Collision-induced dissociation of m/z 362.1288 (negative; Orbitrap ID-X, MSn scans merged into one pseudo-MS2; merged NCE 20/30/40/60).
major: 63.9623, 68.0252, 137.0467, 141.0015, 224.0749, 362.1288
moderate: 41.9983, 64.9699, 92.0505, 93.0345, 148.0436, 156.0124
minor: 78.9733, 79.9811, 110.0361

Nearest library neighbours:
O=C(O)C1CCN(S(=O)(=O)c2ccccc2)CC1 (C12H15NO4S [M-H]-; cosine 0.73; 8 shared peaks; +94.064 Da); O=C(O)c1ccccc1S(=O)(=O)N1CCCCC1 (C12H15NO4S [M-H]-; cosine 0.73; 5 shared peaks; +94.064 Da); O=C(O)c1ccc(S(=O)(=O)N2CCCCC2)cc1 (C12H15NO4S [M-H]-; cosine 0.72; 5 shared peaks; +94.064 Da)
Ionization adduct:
[M-H]-
What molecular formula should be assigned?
C16H21N5O3S
Annotate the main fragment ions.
224.0749 C11H14NO2S-, 141.0015 C6H5O2S-, 63.9623 O2S-
Which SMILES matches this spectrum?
O=C(NCCn1cncn1)c1ccccc1S(=O)(=O)N1CCCCC1
